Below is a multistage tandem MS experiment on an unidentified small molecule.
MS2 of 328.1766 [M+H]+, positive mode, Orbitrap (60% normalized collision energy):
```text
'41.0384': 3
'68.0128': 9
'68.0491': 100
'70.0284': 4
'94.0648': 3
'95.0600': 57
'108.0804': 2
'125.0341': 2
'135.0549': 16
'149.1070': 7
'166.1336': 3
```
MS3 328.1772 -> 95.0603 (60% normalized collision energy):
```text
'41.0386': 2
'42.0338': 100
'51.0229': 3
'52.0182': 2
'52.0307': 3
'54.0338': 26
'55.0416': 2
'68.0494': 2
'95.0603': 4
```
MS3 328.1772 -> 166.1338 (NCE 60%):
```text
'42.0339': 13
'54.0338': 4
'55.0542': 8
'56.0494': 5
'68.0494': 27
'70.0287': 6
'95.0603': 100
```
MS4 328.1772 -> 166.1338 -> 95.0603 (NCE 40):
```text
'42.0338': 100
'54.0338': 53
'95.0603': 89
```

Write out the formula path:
C17H22N5O2+ -(C12H15N3O2)-> C5H7N2+
C17H22N5O2+ -(C8H6N2O2)-> C9H16N3+ -(C4H9N)-> C5H7N2+
Q: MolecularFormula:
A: C17H21N5O2
Q: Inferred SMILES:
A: Cn1cc(CC2CCN(C(=O)c3cc(=O)[nH]c(C4CC4)n3)C2)cn1
Q: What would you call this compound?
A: 2-cyclopropyl-6-{3-[(1-methyl-1H-pyrazol-4-yl)methyl]pyrrolidine-1-carbonyl}-3,4-dihydropyrimidin-4-one
